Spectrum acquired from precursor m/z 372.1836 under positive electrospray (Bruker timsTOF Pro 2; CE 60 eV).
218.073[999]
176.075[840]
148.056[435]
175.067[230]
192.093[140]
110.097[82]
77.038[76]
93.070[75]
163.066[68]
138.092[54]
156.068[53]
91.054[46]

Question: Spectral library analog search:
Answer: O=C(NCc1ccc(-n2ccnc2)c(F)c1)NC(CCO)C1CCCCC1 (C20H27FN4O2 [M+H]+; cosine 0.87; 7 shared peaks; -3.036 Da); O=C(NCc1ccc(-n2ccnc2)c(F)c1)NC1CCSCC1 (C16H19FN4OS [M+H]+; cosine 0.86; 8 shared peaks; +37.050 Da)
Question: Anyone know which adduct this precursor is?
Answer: [M+H]+
Question: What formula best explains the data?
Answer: C19H22FN5O2
Question: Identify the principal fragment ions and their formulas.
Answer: 218.073 C11H9FN3O+, 192.093 C10H11FN3+, 176.075 C10H9FN2+, 175.067 C10H8FN2+, 163.066 C9H8FN2+, 110.097 C7H12N+, 93.070 C7H9+, 77.038 C6H5+
Question: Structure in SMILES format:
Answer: C1CC(=O)NC(C2CC2)C1NC(=O)NCc1ccc(-n2ccnc2)c(F)c1
Question: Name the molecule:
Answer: 1-(2-cyclopropyl-6-oxopiperidin-3-yl)-3-{[3-fluoro-4-(1H-imidazol-1-yl)phenyl]methyl}urea
